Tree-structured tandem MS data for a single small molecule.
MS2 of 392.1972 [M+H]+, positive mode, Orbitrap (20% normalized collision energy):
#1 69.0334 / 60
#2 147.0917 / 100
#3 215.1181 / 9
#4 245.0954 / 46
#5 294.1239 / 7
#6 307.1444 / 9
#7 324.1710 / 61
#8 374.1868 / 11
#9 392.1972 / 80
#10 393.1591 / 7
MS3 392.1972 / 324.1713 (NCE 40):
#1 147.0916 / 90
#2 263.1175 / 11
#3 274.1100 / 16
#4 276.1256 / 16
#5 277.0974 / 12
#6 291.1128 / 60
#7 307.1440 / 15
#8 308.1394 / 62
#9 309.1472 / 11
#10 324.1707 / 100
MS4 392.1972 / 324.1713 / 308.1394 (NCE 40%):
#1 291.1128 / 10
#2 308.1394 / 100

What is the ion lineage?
C23H26N3O3+, minus C4H4O gives C19H22N3O2+, minus CH4 gives C18H18N3O2+
FORMULA: C23H25N3O3
SMILES: CCC1=Nc2ccccc2N=C(NC(=O)C2CC2)C1c1ccc(OC)c(OC)c1
